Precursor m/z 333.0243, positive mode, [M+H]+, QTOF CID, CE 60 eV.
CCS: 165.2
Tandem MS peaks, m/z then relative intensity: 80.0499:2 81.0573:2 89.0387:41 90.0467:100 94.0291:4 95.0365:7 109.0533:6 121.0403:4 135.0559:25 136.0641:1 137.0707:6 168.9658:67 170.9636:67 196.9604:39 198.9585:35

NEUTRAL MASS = 332.0160
PRECURSOR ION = C15H14BrN2O2+
FRAGMENTS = 168.9658 C7H6Br+, 90.0467 C7H6+, 89.0387 C7H5+
FORMULA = C15H13BrN2O2
RDBE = 10
GROUPS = amide, benzene ring, pyridine, aryl bromide
NAME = 4-(2-bromo-4-methylbenzoyl)-2H,3H,4H-pyrido[4,3-b][1,4]oxazine
SMILES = Cc1ccc(C(=O)N2CCOc3ccncc32)c(Br)c1
